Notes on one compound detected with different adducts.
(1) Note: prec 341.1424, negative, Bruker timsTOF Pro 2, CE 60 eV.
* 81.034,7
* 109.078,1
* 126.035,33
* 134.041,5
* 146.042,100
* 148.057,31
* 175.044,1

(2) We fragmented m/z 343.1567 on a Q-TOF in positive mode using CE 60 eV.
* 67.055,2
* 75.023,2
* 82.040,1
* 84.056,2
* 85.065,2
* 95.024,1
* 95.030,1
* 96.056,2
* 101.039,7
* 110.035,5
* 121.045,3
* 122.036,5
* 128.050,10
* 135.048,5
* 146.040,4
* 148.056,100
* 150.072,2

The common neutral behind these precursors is 342.1497 from 341.1424 as [M-H]-, 342.1494 from 343.1567 as [M+H]+.
FORMULA: C18H19FN4O2
FRAGMENTS: from the [M+H]+ precursor, 148.056 C9H7FN+, 135.048 C8H6FN+, 128.050 C9H6N+, 110.035 C4H4N3O+, 101.039 C8H5+
SMILES: O=C(Cc1c[nH]c2cc(F)ccc12)Nc1cnn(CC2CCCO2)c1
